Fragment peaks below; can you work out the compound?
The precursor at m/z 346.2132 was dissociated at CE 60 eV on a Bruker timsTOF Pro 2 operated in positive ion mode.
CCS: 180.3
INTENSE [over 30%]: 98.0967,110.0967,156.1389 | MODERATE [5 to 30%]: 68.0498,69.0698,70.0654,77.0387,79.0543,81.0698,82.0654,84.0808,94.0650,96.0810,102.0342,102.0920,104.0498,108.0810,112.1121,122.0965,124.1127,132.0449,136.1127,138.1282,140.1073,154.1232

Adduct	[M+H]+
Formula	C19H27N3O3
Smiles	CC(O)CN1CCC(CN(C)C(=O)COc2ccccc2C#N)CC1
